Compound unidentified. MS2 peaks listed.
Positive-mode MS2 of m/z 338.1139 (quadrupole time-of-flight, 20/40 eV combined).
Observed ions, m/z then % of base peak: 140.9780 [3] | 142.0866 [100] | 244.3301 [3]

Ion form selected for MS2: [M+H]+. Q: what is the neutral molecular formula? C13H18F3N3O2S. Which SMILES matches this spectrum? COC1CCCN(C(=O)NCCc2nc(C(F)(F)F)cs2)C1. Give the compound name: 3-methoxy-N-{2-[4-(trifluoromethyl)-1,3-thiazol-2-yl]ethyl}piperidine-1-carboxamide.
